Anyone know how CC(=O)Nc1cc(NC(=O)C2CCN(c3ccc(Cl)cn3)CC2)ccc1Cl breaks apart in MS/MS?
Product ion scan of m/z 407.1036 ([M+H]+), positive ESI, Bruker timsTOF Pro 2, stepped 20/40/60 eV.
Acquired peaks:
- 141.0219 (100) <C6H6ClN2+>;
- 223.0640 (93) <C11H12ClN2O+>;
- 407.1043 (47) <C19H21Cl2N4O2+>;
- 195.0691 (36) <C10H12ClN2+>;
- 167.0374 (19) <C8H8ClN2+>
Ion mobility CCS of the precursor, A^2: 187.7
